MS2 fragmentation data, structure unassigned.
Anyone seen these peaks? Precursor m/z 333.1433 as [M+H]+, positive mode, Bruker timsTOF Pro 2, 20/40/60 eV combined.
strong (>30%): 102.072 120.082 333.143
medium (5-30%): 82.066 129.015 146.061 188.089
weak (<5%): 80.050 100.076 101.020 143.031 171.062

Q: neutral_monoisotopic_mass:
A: 332.1348
Q: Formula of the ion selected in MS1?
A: C15H20F3N2O3+
Q: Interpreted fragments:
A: 146.061 C6H9FNO2+, 129.015 C6H3F2O+, 120.082 C5H11FNO+, 102.072 C5H9FN+, 82.066 C5H8N+
Q: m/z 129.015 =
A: C6H3F2O+
Q: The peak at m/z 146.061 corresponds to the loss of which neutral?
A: C9H11F2NO
Q: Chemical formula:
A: C15H19F3N2O3
Q: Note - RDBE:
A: 6
Q: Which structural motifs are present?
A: alcohol, urea, benzene ring, pyrrolidine, aryl fluoride
Q: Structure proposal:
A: CC(COc1ccc(F)cc1F)NC(=O)N1CC(F)CC1CO
